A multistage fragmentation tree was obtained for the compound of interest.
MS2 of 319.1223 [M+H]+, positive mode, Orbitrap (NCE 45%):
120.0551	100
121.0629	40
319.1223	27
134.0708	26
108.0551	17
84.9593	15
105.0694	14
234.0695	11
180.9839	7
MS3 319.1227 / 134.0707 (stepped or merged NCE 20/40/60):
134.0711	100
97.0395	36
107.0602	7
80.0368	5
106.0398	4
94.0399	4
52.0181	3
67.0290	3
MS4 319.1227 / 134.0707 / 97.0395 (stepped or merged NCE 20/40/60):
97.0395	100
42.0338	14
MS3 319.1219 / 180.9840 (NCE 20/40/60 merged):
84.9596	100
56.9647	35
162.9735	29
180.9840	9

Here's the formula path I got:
C15H19N4O2S+, minus C8H11NO2S gives C7H8N3+
formula	C15H18N4O2S
smiles	Cc1ccc(C)c(S(=O)(=O)N2CC(Nc3ncccn3)C2)c1
